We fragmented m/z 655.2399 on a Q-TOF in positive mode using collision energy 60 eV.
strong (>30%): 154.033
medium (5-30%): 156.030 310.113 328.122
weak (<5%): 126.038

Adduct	[2M+H]+
Formula	C16H17N5OS
Groups	amide, benzene ring, thiazole
Smiles	n1c(-c2cccc(NC(=O)c3csc(C(C)C)n3)c2)ncn1C
